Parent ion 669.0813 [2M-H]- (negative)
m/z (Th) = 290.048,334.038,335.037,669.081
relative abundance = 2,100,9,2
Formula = C13H12F3NO4S
Precursor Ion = C26H23F6N2O8S2-
Instrument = Bruker timsTOF Pro 2
Collision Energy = 20 eV
Ccs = 233.9
